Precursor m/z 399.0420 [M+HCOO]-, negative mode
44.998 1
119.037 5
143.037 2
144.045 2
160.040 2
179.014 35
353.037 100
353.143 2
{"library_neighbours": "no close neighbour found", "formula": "C15H15ClN2O4S", "fragments": "353.037 C15H14ClN2O4S-", "neutral_losses": "CH2O2 (formic acid from the adduct) to 353.037", "smiles": "CN(Cc1ccco1)S(=O)(=O)c1cc2c(cc1Cl)CCC(=O)N2", "instrument": "Orbitrap ID-X", "collision_energy": "stepped or merged NCE 15/20/60"}
